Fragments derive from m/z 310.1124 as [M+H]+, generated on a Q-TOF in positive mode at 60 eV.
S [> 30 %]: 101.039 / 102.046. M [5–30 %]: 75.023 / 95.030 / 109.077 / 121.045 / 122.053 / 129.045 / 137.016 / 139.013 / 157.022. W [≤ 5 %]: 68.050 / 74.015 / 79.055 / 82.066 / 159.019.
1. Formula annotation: C15H17ClFN3O
2. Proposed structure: Cc1cc(C)n(CC(=O)NC(C)c2ccc(F)cc2Cl)n1
3. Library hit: N-[(1R)-1-(2-chloro-4-fluorophenyl)ethyl]-2-(3,5-dimethyl-1H-pyrazol-1-yl)acetamide
